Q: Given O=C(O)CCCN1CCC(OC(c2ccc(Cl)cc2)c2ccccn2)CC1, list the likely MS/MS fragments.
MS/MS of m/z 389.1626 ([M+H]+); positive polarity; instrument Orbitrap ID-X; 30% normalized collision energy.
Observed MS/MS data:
above 30% of base peak:
202.0417 [C12H9ClN+]
5-30%:
167.0727 [C12H9N+],170.1174 [C9H16NO2+]
